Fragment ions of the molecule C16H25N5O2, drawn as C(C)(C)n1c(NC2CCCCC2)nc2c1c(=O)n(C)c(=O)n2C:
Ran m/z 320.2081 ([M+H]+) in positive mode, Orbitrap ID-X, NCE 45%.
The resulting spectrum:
INTENSE: 196.0831 [C7H10N5O2+] 278.1617 [C13H20N5O2+]
MODERATE: 55.0542 [C4H7+] 83.0854 [C6H11+] 98.0962 [C6H12N+] 139.0614 173.1074
FAINT: 226.1344
